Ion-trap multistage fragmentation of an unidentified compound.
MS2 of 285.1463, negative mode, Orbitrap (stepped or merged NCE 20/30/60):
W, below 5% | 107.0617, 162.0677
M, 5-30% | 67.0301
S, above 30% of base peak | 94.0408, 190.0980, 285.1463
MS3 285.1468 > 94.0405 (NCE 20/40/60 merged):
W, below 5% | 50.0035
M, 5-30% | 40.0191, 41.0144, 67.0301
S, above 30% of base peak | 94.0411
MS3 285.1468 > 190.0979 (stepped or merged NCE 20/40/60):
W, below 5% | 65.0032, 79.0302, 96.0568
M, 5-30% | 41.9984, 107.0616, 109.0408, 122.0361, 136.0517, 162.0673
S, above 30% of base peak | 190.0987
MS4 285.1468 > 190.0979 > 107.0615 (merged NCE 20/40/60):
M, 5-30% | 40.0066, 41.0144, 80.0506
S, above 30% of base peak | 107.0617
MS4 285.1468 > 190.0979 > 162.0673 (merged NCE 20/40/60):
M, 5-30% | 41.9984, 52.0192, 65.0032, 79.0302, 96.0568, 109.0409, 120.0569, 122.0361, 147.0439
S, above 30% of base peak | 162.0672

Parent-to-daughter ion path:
C14H17N6O- -(C10H13N3O)-> C4H4N3-
C14H17N6O- -(C4H5N3)-> C10H12N3O- -(C4H5NO)-> C6H7N2-
C14H17N6O- -(C4H5N3)-> C10H12N3O- -(C2H4)-> C8H8N3O-
What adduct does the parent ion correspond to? [M-H]-. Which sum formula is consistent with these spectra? C14H18N6O. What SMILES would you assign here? Cc1cc(=O)[nH]c(N2CCCC(Nc3cnccn3)C2)n1.
